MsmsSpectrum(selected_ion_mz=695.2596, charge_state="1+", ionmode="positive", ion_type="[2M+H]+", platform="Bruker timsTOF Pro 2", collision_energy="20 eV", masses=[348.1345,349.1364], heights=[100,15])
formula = C20H17N3O3
